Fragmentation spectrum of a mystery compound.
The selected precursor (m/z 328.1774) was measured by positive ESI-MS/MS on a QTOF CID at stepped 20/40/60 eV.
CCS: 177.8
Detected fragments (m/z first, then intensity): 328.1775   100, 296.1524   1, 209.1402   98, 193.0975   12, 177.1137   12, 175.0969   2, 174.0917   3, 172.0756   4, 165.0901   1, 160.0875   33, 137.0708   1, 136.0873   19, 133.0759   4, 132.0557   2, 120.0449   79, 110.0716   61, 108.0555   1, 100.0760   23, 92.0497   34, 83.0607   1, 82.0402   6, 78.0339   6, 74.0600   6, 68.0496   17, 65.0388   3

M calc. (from [M+H]+): 328.1774 - 1.0073 = 327.1701 Da
Accurate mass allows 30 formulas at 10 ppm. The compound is C17H21N5O2 (+1.8 ppm, 10 rings plus double bonds).
Taking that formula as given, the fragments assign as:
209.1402 C10H17N4O+, loss of C7H5NO
160.0875 C9H10N3+, loss of C8H12N2O2
120.0449 C7H6NO+, loss of C10H16N4O
110.0716 C5H8N3+, loss of C12H14N2O2
92.0497 C6H6N+, loss of C11H16N4O2
Bond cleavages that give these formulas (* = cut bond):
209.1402 *N1CC(OC)CC1c1nc(C2CC2)n[nH]1
120.0449 *C(=O)Cc1cccnc1
110.0716 *c1nc(C2CC2)n[nH]1
92.0497 *Cc1cccnc1
Identified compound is 1-[(2S,4R)-2-(3-cyclopropyl-1H-1,2,4-triazol-5-yl)-4-methoxypyrrolidin-1-yl]-2-(pyridin-3-yl)ethan-1-one; C17H21N5O2; c1cncc(CC(=O)N2CC(OC)CC2c2nc(C3CC3)n[nH]2)c1
